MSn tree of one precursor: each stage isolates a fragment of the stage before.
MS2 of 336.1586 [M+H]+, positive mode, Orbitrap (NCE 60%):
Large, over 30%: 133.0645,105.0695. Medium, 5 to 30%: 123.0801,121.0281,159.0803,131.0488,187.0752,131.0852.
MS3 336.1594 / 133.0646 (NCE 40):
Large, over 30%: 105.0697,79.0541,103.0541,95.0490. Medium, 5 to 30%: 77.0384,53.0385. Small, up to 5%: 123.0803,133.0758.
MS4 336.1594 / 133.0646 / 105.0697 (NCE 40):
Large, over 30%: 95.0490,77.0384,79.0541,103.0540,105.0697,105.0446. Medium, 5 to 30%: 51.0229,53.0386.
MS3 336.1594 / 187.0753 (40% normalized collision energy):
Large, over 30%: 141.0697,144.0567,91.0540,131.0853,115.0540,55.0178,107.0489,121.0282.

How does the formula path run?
C21H22NO3+, minus C12H13NO2 gives C9H9O+, minus CO gives C8H9+
C21H22NO3+, minus C9H11NO gives C12H11O2+
{"formula": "C21H21NO3", "smiles": "Cc1ccc(C)c(C(=O)N2CCC3(CC(=O)c4ccccc4O3)C2)c1"}
